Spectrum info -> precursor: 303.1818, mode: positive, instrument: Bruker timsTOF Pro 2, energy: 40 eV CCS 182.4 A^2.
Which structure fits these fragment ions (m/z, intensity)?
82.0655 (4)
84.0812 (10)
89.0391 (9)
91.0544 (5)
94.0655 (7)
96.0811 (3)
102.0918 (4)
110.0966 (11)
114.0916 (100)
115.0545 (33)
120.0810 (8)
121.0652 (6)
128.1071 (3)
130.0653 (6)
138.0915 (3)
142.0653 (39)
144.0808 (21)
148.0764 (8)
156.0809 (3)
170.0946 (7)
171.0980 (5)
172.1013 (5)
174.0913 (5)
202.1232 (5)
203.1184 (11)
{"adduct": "[M+H]+", "formula": "C16H22N4O2", "smiles": "COCc1cccc(-n2cc(CN3CCC(O)CC3)nn2)c1"}
